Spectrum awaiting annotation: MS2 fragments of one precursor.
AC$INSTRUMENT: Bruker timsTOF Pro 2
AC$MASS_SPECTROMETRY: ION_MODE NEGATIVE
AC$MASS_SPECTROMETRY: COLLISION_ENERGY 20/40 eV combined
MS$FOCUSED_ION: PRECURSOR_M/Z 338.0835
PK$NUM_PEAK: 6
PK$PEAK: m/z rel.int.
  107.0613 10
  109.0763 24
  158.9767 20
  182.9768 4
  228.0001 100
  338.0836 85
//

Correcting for [M-H]-, the parent compound comes out at 338.0835 + 1.0073 = 339.0908 Da.
84 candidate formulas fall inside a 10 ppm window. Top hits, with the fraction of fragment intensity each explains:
C10H16F2N5O4P -0.1 ppm, 100%
C16H19Cl2N3O +0.8 ppm, 100%
C15H13N7OS +1.6 ppm, 100%
C10H17N3O10 -1.8 ppm, 100%
On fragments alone C16H19Cl2N3O and C10H17N3O10 are a draw. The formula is C16H19Cl2N3O (+0.8 ppm, RDBE 8).
Fragment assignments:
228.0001 C10H8Cl2NO-, loss of C6H10N2
182.9768 C9H5Cl2-, loss of C7H13N3O
158.9767 C7H5Cl2-, loss of C9H13N3O
109.0763 C6H9N2-, loss of C10H9Cl2NO
107.0613 C6H7N2-, loss of C10H11Cl2NO
Substructure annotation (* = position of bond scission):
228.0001 *C(=O)NCCCc1ccc(Cl)c(Cl)c1
158.9767 *Cc1ccc(Cl)c(Cl)c1
109.0763 *N1CCC(C#N)CC1
107.0613 *N1CCC(C#N)CC1
The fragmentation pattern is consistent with N#CC1CCN(C(=O)NCCCc2ccc(Cl)c(Cl)c2)CC1, formula C16H19Cl2N3O.
